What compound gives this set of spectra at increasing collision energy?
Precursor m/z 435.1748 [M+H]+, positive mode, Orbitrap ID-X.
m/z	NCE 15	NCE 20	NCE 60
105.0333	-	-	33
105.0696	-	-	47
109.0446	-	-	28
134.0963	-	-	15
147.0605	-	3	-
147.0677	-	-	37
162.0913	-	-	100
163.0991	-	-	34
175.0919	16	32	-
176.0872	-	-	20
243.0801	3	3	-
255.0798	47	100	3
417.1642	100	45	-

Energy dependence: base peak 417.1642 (C22H26FN2O3S+) at low CE -> 162.0913 (C10H12NO+) at high CE.
Fragmentation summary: 417.1642 C22H26FN2O3S+; 255.0798 C11H15N2O3S+; 176.0872 C11H11FN+; 175.0919 C12H12F+; 163.0991 C10H13NO+; 162.0913 C10H12NO+; 147.0677 C9H9NO+; 134.0963 C9H12N+
Top-ranked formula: C22H27FN2O4S
Identified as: N-ethyl-3-({4-[(2-fluorophenyl)methyl]-4-hydroxypiperidin-1-yl}sulfonyl)-N-methylbenzamide
Translate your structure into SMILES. CCN(C)C(=O)c1cccc(S(=O)(=O)N2CCC(O)(Cc3ccccc3F)CC2)c1
